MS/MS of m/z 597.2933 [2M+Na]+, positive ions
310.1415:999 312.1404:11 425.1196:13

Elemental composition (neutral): C17H21NO3. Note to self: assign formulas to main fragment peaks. 310.1415 C17H21NNaO3+. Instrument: Bruker timsTOF Pro 2. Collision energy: 60 eV. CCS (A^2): 237.9.
